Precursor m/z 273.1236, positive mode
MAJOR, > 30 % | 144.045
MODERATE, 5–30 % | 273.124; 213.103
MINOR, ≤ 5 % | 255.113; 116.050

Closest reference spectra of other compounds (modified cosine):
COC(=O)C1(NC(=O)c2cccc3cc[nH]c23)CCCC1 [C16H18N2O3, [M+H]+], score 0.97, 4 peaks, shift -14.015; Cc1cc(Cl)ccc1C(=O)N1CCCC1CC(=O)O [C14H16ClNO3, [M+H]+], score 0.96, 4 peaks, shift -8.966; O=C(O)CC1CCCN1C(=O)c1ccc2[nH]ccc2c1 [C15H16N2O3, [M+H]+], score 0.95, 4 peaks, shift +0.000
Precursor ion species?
[M+H]+
Exact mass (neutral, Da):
272.1161
Formulas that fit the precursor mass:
C15H16N2O3 (+0.8 ppm), C8H16N8OS (-1.7 ppm), C9H18F2N2O5 (-7.6 ppm), C7H21ClN6OS (-8.4 ppm), C9H21ClN2O5 (+8.9 ppm); 28 CHNOPSFCl formulas within 10 ppm
Formula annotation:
C15H16N2O3
Detected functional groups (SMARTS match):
carboxylic acid, amide, benzene ring, indole, pyrrolidine
Which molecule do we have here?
2-[1-(1H-indole-7-carbonyl)pyrrolidin-2-yl]acetic acid
Structure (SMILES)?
C(C(=O)O)C1CCCN1C(=O)c1cccc2cc[nH]c12
MS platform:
Bruker timsTOF Pro 2
Collision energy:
20 eV
CCS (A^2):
160.5
